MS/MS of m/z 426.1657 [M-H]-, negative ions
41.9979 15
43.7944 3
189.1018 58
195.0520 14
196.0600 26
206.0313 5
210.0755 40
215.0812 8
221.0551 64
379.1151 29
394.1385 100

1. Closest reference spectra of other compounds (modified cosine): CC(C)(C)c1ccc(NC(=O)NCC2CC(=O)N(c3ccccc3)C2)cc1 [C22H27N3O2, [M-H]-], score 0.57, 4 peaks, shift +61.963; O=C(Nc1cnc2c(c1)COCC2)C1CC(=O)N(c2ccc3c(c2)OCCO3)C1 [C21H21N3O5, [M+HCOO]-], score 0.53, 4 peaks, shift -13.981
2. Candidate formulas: C22H25N3O6 (-3.2 ppm), C21H31FNO3PS (-3.9 ppm), C17H28ClF6NO2 (+4.0 ppm), C14H25F3N7O3P (+5.0 ppm); 74 CHNOPSFCl formulas within 5 ppm
3. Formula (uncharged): C22H25N3O6
4. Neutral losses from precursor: CH4O (methanol) to 394.1385
5. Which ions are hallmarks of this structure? 41.9979 = cyanate
6. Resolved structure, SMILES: COC(=O)c1cc(OC)c(OC)cc1NC(=O)NCCc1c[nH]c2ccc(OC)cc12
7. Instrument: Orbitrap ID-X
8. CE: 20% (normalized)
